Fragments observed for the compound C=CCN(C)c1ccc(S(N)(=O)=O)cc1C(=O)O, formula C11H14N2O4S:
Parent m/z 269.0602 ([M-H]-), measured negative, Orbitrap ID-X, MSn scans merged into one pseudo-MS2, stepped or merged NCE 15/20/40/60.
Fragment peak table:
61.9705 21; 63.9624 17; 77.9656 4; 78.9734 31
79.9810 37; 92.0506 55; 139.9936 3; 146.0850 6
156.0124 100; 182.0281 2; 207.0234 3; 209.0390 4
210.0468 2; 223.0547 4; 225.0699 28; 269.0599 3
